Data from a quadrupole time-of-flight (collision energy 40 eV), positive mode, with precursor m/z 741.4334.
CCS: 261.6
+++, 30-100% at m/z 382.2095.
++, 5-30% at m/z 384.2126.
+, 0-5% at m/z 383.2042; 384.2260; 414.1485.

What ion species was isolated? [2M+Na]+
Give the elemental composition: C20H29N3O3
